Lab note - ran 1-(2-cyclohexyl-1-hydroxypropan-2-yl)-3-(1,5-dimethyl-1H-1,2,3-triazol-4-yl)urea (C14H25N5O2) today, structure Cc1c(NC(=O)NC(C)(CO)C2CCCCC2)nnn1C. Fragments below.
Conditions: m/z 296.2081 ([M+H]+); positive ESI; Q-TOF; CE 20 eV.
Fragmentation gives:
156.089 100
139.062 16
111.056 10
85.076 4
296.208 4
158.154 3
123.117 2
